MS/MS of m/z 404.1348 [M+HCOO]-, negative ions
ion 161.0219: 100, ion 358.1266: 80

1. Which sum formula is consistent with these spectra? C17H20F3NO4
2. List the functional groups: amide, alcohol, benzene ring, trifluoromethyl
3. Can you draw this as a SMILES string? c1cccc(OCC(=O)NC2CC(O)C23CCOCC3)c1C(F)(F)F
4. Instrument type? Bruker timsTOF Pro 2
5. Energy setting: stepped 20/40/60 eV
6. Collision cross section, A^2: 198.9
